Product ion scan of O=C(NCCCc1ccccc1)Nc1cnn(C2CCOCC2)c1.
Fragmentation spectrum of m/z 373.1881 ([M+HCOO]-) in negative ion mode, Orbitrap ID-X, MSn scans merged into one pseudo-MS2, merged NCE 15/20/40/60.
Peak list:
- mz 44.998 relInt 100
- mz 81.033 relInt 7 id C3H3N3-
- mz 166.098 relInt 3 id C8H12N3O-
- mz 327.182 relInt 9 id C18H23N4O2-
- mz 373.187 relInt 4
